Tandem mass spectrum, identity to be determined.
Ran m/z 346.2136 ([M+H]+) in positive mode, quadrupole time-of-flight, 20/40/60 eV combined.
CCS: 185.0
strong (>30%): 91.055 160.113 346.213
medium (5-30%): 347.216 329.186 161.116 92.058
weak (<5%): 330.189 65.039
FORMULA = C19H27N3O3
SMILES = NC(=O)C1(CNC(=O)C2CCCN2Cc2ccccc2)CCOCC1
